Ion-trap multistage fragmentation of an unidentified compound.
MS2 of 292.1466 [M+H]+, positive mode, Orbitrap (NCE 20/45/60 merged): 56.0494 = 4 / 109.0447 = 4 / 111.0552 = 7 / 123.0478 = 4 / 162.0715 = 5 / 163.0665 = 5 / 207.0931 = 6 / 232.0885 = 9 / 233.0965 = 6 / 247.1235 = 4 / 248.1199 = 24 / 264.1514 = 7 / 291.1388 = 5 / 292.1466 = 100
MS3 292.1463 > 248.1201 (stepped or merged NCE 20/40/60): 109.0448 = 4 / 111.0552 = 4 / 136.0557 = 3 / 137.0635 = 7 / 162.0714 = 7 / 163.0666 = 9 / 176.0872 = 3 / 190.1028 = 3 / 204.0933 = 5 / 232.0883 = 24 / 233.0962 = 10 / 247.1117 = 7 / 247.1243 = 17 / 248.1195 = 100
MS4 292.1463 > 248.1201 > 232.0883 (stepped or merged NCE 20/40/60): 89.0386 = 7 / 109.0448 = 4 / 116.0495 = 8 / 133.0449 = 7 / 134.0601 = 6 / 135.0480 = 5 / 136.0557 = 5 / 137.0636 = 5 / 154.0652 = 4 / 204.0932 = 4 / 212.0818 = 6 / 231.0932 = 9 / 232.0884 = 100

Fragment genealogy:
C15H19FN3O2+ -(C2H4O)-> C13H15FN3O+ -(CH4)-> C12H11FN3O+
Q: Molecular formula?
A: C15H18FN3O2
Q: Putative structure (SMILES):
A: CC1CC(=O)NN=C1c1ccc(N2CCOCC2)c(F)c1
